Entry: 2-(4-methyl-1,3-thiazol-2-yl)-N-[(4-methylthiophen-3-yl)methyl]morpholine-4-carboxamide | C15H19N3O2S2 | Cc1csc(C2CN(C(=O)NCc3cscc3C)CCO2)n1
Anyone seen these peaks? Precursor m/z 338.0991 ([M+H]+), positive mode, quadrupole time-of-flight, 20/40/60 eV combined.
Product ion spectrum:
- +++, > 30 %: 111.0272 [C6H7S+]
- ++, 5–30 %: 114.0378 [C5H8NS+], 185.0750 [C8H13N2OS+], 211.0542 [C9H11N2O2S+], 338.0999 [C15H20N3O2S2+]
- +, ≤ 5 %: 77.0394, 295.0943
CCS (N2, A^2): 172.3
